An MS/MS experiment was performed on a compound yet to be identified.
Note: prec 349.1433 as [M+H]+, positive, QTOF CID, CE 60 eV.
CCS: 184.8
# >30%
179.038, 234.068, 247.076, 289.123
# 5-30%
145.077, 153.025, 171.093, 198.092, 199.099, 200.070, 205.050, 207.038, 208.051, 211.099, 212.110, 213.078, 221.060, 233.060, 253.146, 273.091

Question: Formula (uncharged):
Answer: C17H21ClN4O2
Question: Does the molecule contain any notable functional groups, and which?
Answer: amide; methoxy; benzene ring; aryl chloride
Question: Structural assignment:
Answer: COC(C)C(=O)Nc1cc(-c2nnc3n2CCCCC3)ccc1Cl
